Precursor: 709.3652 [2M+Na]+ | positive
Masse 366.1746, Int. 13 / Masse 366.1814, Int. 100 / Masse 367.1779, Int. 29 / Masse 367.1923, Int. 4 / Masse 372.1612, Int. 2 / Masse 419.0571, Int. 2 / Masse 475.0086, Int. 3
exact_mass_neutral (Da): 343.1896
Molecular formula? C19H25N3O3
Instrument: Bruker timsTOF Pro 2
Collision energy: 40 eV
Collision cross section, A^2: 252.6
